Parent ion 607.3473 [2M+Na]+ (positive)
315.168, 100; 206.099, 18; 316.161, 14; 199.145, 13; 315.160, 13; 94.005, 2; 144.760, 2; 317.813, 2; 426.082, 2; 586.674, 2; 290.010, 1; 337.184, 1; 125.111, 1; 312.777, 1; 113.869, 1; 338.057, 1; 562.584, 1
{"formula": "C16H24N2O3", "name": "N-{[(2S,4S)-4-methoxy-1-methylpyrrolidin-2-yl]methyl}-N-methyl-2-phenoxyacetamide", "smiles": "C1C(OC)CC(CN(C)C(=O)COc2ccccc2)N1C", "instrument": "Bruker timsTOF Pro 2", "collision_energy": "20/40/60 eV combined", "ccs": "227.6"}
